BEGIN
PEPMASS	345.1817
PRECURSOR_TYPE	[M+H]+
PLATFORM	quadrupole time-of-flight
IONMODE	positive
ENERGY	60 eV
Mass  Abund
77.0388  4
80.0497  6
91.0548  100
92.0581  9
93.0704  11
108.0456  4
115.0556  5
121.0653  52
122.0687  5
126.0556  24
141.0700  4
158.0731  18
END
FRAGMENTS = 158.0731 C11H10O+; 141.0700 C11H9+; 126.0556 C6H8NO2+; 121.0653 C8H9O+; 115.0556 C9H7+; 93.0704 C7H9+; 91.0548 C7H7+; 80.0497 C5H6N+
FORMULA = C19H24N2O4
RDBE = 9
GROUPS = amide, alcohol, methoxy, benzene ring
SMILES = COc1ccccc1CC(C)CC(=O)N1CC(c2cc(CO)on2)C1
